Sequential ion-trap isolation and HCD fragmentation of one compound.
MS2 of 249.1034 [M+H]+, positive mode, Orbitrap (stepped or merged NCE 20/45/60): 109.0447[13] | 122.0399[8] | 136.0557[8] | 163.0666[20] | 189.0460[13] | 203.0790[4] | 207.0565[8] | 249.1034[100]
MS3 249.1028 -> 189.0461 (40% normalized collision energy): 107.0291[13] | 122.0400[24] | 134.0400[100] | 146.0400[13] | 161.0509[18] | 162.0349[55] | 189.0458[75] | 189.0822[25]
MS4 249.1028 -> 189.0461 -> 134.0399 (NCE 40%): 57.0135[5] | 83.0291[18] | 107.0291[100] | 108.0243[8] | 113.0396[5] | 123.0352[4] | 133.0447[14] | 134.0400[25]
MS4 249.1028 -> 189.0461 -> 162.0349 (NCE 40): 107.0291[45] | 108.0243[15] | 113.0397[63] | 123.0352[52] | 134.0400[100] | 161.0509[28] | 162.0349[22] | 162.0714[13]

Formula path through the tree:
C13H14FN2O2+ -(C3H8O)-> C10H6FN2O+ -(C2HNO)-> C8H5FN+
C13H14FN2O2+ -(C3H8O)-> C10H6FN2O+ -(CHN)-> C9H5FNO+
- Elemental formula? C13H13FN2O2
- Structure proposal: CC(C)c1c(C(=O)O)cnn1-c1ccc(F)cc1
- Name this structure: 1-(4-fluorophenyl)-5-(propan-2-yl)-1H-pyrazole-4-carboxylic acid
